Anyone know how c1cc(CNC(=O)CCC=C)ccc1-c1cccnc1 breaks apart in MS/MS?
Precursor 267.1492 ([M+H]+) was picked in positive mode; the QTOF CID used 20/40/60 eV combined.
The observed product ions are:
[154.066, 5]  [156.081, 10]  [167.073, 7]  [168.081, 13]  [169.089, 36]  [183.092, 71]  [196.077, 3]  [267.150, 100]
CCS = 176.4
